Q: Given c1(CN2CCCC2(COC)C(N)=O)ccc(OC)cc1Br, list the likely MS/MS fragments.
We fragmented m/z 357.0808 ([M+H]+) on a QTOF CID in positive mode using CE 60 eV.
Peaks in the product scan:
High, above 30% of base peak: [91.054 [C7H7+],198.976 [C8H8BrO+]]
Mid, 5-30%: [90.047 [C7H6+],92.063 [C7H8+],105.033 [C7H5O+],120.057 [C8H8O+]]
Low, below 5%: [77.038 [C6H5+],89.038 [C7H5+],119.048 [C8H7O+]]
